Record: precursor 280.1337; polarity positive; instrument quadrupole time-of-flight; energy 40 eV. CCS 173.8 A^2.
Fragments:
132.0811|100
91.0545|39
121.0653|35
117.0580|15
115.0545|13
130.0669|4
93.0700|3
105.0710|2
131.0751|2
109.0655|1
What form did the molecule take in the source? [M+H-NH3]+. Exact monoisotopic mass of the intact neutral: 296.1525. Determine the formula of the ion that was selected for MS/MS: C18H18NO2+. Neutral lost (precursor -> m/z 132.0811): C9H8O2. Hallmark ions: 91.0545 = benzyl/tropylium. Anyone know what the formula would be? C18H20N2O2. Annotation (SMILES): COc1ccccc1CC(=O)NC1Cc2ccccc2C1N. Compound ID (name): N-[(1R,2R)-1-amino-2,3-dihydro-1H-inden-2-yl]-2-(2-methoxyphenyl)acetamide.
